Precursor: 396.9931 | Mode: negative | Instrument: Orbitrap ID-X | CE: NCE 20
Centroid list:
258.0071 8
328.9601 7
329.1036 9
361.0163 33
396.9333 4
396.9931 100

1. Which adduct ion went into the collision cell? [M-H]-
2. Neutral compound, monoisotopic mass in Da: 398.0007
3. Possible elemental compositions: C14H11F4O5PS (+0.7 ppm), C15H12Cl2N4O3S (-0.9 ppm), C11H15N2O8PS2 (-0.9 ppm), C12H15ClN2O7S2 (-1.4 ppm); 122 CHNOPSFCl formulas within 5 ppm
4. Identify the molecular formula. C15H12Cl2N4O3S
5. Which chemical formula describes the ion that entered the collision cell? C15H11Cl2N4O3S-
6. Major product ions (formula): 361.0163 C15H10ClN4O3S-
7. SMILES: COCc1nnc(NC(=O)c2c(-c3c(Cl)cccc3Cl)noc2C)s1
